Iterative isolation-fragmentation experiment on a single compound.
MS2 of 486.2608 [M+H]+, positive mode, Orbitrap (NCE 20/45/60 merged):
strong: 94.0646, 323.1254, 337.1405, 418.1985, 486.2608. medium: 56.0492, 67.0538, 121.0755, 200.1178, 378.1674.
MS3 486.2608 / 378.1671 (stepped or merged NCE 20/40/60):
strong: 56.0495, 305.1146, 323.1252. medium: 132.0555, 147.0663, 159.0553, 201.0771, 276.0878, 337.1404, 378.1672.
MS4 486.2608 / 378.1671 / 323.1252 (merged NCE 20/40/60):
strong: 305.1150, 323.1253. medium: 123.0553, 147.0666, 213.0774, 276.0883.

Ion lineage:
C27H32N7O2+, minus C8H12 gives C19H20N7O2+, minus C3H5N gives C16H15N6O2+
Based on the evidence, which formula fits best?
C27H31N7O2
What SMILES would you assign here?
C#CCN1CCN(c2ccc(Nc3ncc4c(C)c(C(C)=O)c(=O)n(C5CCCC5)c4n3)nc2)CC1
Molecule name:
Palbociclib-propargyl
